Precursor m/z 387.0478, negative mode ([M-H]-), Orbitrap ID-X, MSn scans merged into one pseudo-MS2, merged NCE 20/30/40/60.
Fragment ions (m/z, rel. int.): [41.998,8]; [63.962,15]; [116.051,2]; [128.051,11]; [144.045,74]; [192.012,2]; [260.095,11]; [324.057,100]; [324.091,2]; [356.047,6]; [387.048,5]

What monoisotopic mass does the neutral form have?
388.0551
Formula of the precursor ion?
C18H15N2O4S2-
Main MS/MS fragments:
324.057 C17H12N2O3S-, 128.051 C9H6N-, 63.962 O2S-, 41.998 CNO-
What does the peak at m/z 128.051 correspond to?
C9H6N-
The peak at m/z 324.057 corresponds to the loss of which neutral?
CH3OS
Any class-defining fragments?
41.998 = cyanate
Which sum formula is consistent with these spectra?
C18H16N2O4S2
Rings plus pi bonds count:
12
What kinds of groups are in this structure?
amide, sulfonamide, benzene ring, pyridine
Assigned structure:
C[S+]([O-])Cc1cccc(C(=O)NS(=O)(=O)c2cccc3ncccc23)c1
